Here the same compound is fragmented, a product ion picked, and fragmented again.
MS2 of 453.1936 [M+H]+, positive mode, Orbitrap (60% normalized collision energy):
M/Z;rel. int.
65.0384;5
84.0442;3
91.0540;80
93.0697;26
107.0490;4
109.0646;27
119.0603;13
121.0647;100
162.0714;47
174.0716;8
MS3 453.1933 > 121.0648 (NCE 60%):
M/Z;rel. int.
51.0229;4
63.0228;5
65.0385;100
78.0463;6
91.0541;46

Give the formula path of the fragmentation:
C24H26FN4O4+ -(C16H17FN4O3)-> C8H9O+
1. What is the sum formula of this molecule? C24H25FN4O4
2. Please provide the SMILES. C1(=O)C(CCC(=O)NCCc2c[nH]c3ccc(F)cc23)NC(=O)N1Cc1ccccc1OC
